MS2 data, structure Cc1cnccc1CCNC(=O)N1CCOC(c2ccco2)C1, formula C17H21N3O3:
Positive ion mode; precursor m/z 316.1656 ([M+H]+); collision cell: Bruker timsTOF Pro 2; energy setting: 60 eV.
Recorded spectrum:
77.0395 : 8 | 80.0503 : 2 | 91.0550 : 5 | 92.0501 : 6 | 104.0502 : 3 | 105.0576 : 3 | 118.0657 : 8 | 120.0814 : 100
CCS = 170.5
